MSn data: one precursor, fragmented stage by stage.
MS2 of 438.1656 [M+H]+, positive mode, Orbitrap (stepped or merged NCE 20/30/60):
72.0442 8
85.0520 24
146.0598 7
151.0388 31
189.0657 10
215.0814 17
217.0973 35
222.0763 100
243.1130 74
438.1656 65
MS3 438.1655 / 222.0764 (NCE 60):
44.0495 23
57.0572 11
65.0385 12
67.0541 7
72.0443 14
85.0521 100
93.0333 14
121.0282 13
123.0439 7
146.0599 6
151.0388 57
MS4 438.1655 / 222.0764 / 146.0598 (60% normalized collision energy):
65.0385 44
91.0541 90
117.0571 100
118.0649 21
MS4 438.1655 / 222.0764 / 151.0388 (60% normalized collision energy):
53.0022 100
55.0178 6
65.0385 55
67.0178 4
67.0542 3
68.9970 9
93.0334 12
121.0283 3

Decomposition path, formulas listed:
C23H24N3O6+, minus C12H12N2O2 gives C11H12NO4+, minus C2H4O3 gives C9H8NO+
C23H24N3O6+, minus C12H12N2O2 gives C11H12NO4+, minus C3H5NO gives C8H7O3+
Assigned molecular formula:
C23H23N3O6
Annotated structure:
CCOc1ccc(-c2ccc(=O)n(CCNC(=O)COc3ccc4c(c3)OCO4)n2)cc1
